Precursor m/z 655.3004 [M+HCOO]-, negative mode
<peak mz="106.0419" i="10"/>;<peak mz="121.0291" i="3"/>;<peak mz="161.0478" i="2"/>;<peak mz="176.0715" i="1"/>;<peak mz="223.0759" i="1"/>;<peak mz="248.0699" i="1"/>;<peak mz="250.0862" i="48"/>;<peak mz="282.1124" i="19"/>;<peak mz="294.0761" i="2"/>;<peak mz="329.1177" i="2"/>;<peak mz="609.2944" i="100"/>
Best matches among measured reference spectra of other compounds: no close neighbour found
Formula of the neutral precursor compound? C37H42N2O6
Formula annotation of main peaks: 609.2944 C37H41N2O6-, 282.1124 C17H16NO3-, 250.0862 C16H12NO2-, 106.0419 C7H6O-
Which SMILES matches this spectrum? COc1cc2c(cc1OC)C(Cc1ccc(O)c(Oc3cc4c(cc3OC)CCN(C)C4Cc3ccc(O)cc3)c1)N(C)CC2
Chemical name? Liensinine
Instrument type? Orbitrap ID-X
Collision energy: merged NCE 15/20/60
